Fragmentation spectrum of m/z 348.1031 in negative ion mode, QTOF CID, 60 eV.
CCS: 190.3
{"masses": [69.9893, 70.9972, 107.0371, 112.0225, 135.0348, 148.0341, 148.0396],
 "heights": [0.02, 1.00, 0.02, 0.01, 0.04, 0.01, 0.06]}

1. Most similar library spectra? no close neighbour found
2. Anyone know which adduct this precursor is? [M-H]-
3. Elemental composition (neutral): C16H19N3O4S
4. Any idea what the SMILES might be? COc1cc(CNC(=O)c2sc(C)nc2C)ccc1OCC(N)=O
5. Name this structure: N-{[4-(carbamoylmethoxy)-3-methoxyphenyl]methyl}-2,4-dimethyl-1,3-thiazole-5-carboxamide
